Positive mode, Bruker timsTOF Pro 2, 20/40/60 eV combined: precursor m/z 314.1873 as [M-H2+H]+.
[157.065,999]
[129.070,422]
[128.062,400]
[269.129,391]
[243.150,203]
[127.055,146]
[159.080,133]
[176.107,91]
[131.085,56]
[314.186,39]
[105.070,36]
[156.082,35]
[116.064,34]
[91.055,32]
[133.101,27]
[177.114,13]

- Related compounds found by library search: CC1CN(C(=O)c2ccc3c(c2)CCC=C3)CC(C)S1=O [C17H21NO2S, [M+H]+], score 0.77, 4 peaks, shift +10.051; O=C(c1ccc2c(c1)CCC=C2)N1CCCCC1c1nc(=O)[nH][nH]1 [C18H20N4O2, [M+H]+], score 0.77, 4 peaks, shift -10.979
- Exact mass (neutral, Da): 315.1947
- Anyone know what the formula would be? C18H25N3O2
- Fragment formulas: 269.129 C16H17N2O2+, 243.150 C15H19N2O+, 176.107 C11H14NO+, 159.080 C11H11O+, 157.065 C11H9O+, 129.070 C10H9+, 128.062 C10H8+, 127.055 C10H7+
- Give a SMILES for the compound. CCNC(=O)N1CCC(NC(=O)c2ccc(C)c3c2CCC3)C1
